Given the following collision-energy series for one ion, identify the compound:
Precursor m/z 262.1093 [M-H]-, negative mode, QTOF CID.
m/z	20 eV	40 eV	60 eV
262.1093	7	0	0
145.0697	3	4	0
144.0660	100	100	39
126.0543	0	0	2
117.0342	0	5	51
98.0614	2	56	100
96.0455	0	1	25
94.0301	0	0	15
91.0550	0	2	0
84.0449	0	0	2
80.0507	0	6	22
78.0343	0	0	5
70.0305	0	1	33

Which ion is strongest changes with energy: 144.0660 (C6H10NO3-) at the low end, 98.0614 (C5H8NO-) at the high end.
{"fragments": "144.0660 C6H10NO3-, 117.0342 C8H5O-, 98.0614 C5H8NO-, 96.0455 C5H6NO-, 94.0301 C5H4NO-, 80.0507 C5H6N-, 70.0305 C3H4NO-", "formula": "C14H17NO4", "name": "3-hydroxy-1-(2-phenylacetyl)piperidine-3-carboxylic acid", "smiles": "O=C(Cc1ccccc1)N1CCCC(O)(C(=O)O)C1"}
